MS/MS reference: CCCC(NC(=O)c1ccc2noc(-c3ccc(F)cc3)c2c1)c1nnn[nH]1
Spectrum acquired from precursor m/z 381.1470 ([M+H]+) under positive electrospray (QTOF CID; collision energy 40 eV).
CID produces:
major (> 30 %):
184.0562 [C12H7FN+] 212.0510 [C13H7FNO+] 240.0459 [C14H7FNO2+]
moderate (5–30 %):
157.0454 239.0375
minor (≤ 5 %):
147.0248 158.0389
CCS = 196.2
